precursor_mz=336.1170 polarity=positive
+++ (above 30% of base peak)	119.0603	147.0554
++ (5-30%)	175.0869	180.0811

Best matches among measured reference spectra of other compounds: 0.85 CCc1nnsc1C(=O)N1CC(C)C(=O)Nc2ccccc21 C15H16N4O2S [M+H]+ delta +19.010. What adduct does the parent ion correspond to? [M+H]+. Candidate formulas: C19H17N3OS (+1.5 ppm), C18H19ClFNO2 (+2.7 ppm), C24H14FN (-3.9 ppm), C10H24Cl2FN5S (-4.9 ppm); 33 CHNOPSFCl formulas within 5 ppm. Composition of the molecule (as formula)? C19H17N3OS. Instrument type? Orbitrap ID-X. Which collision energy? NCE 60.
